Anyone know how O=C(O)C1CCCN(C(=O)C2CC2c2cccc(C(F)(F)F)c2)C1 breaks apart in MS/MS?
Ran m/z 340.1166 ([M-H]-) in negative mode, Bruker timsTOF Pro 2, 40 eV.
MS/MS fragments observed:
mass	296.1294	198.0306	185.0589	145.0439	128.0725
INTENSITY	441	191	1000	53	154
ann	C16H17F3NO-	C10H5F3O-	C10H8F3-	-	C6H10NO2-
